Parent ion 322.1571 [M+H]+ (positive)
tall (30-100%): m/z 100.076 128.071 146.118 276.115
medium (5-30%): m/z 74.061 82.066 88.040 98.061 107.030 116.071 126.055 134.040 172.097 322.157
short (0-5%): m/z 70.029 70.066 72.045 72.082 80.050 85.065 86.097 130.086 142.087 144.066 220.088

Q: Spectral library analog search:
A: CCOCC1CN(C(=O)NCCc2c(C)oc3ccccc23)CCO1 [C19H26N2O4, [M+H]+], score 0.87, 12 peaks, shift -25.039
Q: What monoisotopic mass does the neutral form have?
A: 321.1489
Q: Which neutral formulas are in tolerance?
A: C13H21F2N3O4 (-0.6 ppm), C16H20FN3O3 (+3.0 ppm), C14H17F2N7 (-4.8 ppm), C24H19N (-6.0 ppm), C15H28ClNO2S (-9.7 ppm); 35 CHNOPSFCl formulas within 10 ppm
Q: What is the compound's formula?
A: C16H20FN3O3
Q: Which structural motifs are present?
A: nitrile, urea, benzene ring, morpholine, aryl fluoride
Q: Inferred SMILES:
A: O=C(NCc1ccc(C#N)c(F)c1)N1CCOC(COCC)C1
Q: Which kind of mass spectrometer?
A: Bruker timsTOF Pro 2
Q: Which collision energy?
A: 20/40/60 eV combined
Q: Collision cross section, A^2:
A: 177.0
